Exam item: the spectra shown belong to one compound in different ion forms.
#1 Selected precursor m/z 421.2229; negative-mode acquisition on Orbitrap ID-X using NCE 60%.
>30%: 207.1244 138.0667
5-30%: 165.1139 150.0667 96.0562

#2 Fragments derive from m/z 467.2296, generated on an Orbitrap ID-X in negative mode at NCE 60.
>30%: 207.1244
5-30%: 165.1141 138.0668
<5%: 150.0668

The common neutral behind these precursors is 422.2302 from 421.2229 as [M-H]-, 422.2314 from 467.2296 as [M+HCOO]-.
formula	C24H30N4O3
fragments	from the [M-H]- precursor, 207.1244 C10H15N4O-; 165.1139 C8H13N4-; 150.0667 C7H8N3O-; 138.0667 C6H8N3O-; 96.0562 C4H6N3-
smiles	CC(=O)Nc1cn[nH]c1C1CCCN(C(=O)Cc2coc3cc(C)c(C(C)C)cc23)C1
